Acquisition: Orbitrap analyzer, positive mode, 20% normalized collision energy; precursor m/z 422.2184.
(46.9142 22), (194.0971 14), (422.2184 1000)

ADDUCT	[M+H]+
NEUTRAL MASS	421.2114
FORMULA	C23H27N5O3
SMILES	CCCCOc1ccc(C(=O)N2CCN(c3nc4ccncc4n(C)c3=O)CC2)cc1
NAME	2-[4-(4-BUTOXYBENZOYL)PIPERAZIN-1-YL]-4-METHYL-3H,4H-PYRIDO[3,4-B]PYRAZIN-3-ONE
